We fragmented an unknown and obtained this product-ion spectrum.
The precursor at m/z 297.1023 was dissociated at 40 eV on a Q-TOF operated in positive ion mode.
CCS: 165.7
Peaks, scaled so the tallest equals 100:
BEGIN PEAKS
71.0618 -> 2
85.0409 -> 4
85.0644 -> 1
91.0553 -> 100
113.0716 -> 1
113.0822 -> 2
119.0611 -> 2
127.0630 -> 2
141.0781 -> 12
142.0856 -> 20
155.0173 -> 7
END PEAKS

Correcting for [M+H]+, the parent compound comes out at 297.1023 - 1.0073 = 296.0950 Da.
Neutral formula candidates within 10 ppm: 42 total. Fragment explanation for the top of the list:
C10H10F2N8O +1.6 ppm, 100%
C7H11F3N8O2 -2.3 ppm, 100%
C12H16N4O3S +2.4 ppm, 100%
The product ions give C12H16N4O3S and C10H10F2N8O the same support; formula: C12H16N4O3S (+2.4 ppm, RDBE 7).
Sub-formulas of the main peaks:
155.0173 C7H7O2S+, loss of C5H10N4O
141.0781 C5H9N4O+, loss of C7H8O2S
91.0553 C7H7+, loss of C5H10N4O3S
85.0409 C3H5N2O+, loss of C9H12N2O2S
We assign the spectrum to N-{[3-(dimethylamino)-1,2,4-oxadiazol-5-yl]methyl}-4-methylbenzene-1-sulfonamide, formula C12H16N4O3S, SMILES Cc1ccc(S(=O)(=O)NCc2nc(N(C)C)no2)cc1.
